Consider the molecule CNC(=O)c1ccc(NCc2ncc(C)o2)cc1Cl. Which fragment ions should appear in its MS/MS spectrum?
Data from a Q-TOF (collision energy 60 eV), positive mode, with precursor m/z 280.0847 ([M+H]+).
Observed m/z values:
tall | 90.0341 [C6H4N+], 96.0445 [C5H6NO+], 98.9997, 126.0105 [C6H5ClN+], 154.0061 [C7H5ClNO+]
medium | 84.0447 [C4H6NO+], 93.0570, 102.0340 [C7H4N+], 138.0126 [C7H5ClN+], 166.0066 [C8H5ClNO+]
Ion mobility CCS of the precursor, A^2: 165.0
